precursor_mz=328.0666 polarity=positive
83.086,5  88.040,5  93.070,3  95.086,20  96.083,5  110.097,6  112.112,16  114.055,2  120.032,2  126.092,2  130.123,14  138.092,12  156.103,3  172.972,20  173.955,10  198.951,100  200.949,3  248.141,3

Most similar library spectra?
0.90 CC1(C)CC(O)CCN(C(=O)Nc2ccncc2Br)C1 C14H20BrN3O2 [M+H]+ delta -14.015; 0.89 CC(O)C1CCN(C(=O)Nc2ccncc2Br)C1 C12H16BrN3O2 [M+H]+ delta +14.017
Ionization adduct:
[M+H]+
If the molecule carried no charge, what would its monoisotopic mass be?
327.0582
Chemical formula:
C13H18BrN3O2
Fragment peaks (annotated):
198.951 C6H4BrN2O+, 172.972 C5H6BrN2+, 130.123 C7H16NO+, 112.112 C7H14N+, 95.086 C7H11+
Q: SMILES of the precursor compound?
O=C(Nc1ccncc1Br)N1CCCC(CO)CC1
Which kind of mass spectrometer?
Bruker timsTOF Pro 2
CE:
40 eV
Collision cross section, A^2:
168.9
